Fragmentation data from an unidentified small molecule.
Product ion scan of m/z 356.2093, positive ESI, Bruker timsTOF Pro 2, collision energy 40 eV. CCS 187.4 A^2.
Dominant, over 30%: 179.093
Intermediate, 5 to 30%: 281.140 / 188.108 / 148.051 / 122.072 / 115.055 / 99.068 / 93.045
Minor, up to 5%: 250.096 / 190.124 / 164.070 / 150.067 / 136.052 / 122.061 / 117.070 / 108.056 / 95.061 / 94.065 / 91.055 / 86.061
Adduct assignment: [M+H]+. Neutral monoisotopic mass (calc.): 355.2008. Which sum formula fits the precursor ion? C19H26N5O2+. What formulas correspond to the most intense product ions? 281.140 C16H17N4O+; 179.093 C8H11N4O+; 148.051 C7H6N3O+. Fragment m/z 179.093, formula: C8H11N4O+. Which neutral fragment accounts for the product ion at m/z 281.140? C3H9NO. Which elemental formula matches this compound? C19H25N5O2. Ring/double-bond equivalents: 10. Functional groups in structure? amide; tertiary amine; aniline nitrogen; benzene ring; morpholine. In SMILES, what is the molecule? C(C1OCCN(C)C1c1ccccc1)N(C)c1ccc(C(=O)NC)nn1.
